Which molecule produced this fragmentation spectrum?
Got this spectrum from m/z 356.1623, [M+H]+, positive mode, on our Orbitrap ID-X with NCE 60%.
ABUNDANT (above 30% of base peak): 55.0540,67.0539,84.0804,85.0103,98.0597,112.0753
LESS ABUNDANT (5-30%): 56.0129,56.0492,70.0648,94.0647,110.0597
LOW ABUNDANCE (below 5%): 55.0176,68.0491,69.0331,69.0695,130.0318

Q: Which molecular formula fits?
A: C16H25N3O4S
Q: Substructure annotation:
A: carboxylic acid; amide; urea; thioether; piperidine; pyrrolidine
Q: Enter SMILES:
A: O=C(NC1CSC(C(=O)O)C1)C1CCN(C(=O)N2CCCC2)CC1
